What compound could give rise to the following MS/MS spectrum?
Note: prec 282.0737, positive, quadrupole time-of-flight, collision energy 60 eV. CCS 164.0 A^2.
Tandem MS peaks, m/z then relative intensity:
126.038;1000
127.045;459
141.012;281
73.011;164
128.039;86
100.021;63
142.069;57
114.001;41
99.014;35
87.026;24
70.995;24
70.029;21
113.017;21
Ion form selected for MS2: [M+H]+. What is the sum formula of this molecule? C12H15N3OS2. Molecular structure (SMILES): Cc1cnc(NC(=O)c2sc(C(C)C)nc2C)s1. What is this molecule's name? 4-methyl-N-(5-methyl-1,3-thiazol-2-yl)-2-(propan-2-yl)-1,3-thiazole-5-carboxamide.
